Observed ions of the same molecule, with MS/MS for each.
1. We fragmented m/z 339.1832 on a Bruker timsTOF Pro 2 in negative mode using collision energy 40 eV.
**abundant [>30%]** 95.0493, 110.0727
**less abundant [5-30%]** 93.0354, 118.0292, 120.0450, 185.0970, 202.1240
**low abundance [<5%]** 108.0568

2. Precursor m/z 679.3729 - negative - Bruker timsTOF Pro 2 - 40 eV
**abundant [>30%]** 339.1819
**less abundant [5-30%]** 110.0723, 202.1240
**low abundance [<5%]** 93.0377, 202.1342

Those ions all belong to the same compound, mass 340.1905 from 339.1832 as [M-H]-; 340.1901 from 679.3729 as [2M-H]-.
formula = C19H24N4O2
fragments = from the [2M-H]- precursor, 339.1819 C19H23N4O2-; 202.1240 C13H16NO-; 110.0723 C5H8N3-
smiles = Cc1cc(NC(=O)NC2CC3(CCCC3)Oc3ccccc32)n(C)n1
name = 1-{3,4-dihydrospiro[1-benzopyran-2,1'-cyclopentan]-4-yl}-3-(1,3-dimethyl-1H-pyrazol-5-yl)urea
